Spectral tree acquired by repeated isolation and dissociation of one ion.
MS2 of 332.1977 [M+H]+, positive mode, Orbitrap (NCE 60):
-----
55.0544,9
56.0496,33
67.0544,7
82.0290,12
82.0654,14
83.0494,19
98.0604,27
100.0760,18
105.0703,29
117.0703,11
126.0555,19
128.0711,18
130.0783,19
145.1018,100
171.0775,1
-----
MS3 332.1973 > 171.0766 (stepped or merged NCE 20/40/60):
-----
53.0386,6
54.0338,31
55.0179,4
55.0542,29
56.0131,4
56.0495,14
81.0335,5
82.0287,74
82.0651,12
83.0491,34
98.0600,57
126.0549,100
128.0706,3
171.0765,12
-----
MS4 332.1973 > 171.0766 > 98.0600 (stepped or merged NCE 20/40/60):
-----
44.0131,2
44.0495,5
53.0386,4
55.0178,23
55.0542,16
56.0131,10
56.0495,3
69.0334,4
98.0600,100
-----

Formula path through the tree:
C18H26N3O3+ -(C11H15N)-> C7H11N2O3+ -(C2H3NO2)-> C5H8NO+
Assigned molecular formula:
C18H25N3O3
Output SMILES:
Cc1ccc2c(c1)C(NC(=O)NCC1CCC(C(N)=O)O1)C(C)C2
